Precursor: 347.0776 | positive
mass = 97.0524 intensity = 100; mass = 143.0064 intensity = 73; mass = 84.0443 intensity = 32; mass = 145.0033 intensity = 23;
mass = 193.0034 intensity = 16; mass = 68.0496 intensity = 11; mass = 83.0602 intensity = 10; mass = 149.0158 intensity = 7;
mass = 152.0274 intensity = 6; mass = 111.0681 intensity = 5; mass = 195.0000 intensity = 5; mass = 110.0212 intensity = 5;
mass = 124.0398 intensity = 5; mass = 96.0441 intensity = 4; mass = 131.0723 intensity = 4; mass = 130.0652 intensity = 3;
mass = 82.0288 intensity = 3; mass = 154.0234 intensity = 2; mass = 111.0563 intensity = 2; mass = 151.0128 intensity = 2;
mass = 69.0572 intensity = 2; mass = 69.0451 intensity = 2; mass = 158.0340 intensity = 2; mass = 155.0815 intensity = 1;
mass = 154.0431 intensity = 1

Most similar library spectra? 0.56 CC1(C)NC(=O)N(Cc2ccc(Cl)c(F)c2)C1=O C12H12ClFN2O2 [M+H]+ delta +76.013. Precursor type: [M+H]+. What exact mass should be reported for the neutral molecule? 346.0696. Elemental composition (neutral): C15H14ClF3N2O2. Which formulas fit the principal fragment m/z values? 193.0034 C8H5ClF3+; 110.0212 C3H3F3N+; 97.0524 C5H7NO+; 84.0443 C4H6NO+; 68.0496 C4H6N+. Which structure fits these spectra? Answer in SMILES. C(=O)(c1oc(C)nc1C)N(C)C(c1ccc(Cl)cc1)C(F)(F)F. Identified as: N-[1-(4-chlorophenyl)-2,2,2-trifluoroethyl]-N,2,4-trimethyl-1,3-oxazole-5-carboxamide. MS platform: Bruker timsTOF Pro 2. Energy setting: 60 eV. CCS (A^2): 179.1.
